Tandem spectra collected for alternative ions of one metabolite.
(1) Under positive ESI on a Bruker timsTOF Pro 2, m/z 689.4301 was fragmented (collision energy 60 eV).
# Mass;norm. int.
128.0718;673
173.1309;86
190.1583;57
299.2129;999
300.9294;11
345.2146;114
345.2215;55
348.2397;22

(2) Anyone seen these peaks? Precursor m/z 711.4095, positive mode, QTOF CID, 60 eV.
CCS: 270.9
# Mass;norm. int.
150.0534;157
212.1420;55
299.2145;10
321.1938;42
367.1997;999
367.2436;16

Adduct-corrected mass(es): 344.2114 from 689.4301 as [2M+H]+, 344.2101 from 711.4095 as [2M+Na]+.
{"formula": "C20H28N2O3", "fragments": "from the [2M+Na]+ precursor, 367.1997 C20H28N2NaO3+, 321.1938 C19H26N2NaO+, 212.1420 C13H19NNa+, 150.0534 C6H9NNaO2+", "smiles": "O=C(CN1CCCC1C(=O)O)NCC1(c2ccccc2)CCCCC1"}
